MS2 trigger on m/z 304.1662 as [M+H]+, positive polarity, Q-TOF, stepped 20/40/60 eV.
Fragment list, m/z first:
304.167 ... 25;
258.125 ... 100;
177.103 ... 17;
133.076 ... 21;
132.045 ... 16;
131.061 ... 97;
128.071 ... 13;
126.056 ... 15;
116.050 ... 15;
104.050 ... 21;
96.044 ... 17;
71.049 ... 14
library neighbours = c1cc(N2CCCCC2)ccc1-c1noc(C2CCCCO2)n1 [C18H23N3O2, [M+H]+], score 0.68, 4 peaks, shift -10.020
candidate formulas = C16H21N3O3 (+2.1 ppm), C13H25ClF3NO (+4.1 ppm), C10H22N7O2P (+5.5 ppm); 20 CHNOPSFCl formulas within 10 ppm
formula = C16H21N3O3
smiles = CCOCc1ccccc1-c1noc(C2OCCC2CN)n1
name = 1-[(2S,3S)-2-{3-[2-(ethoxymethyl)phenyl]-1,2,4-oxadiazol-5-yl}oxolan-3-yl]methanamine
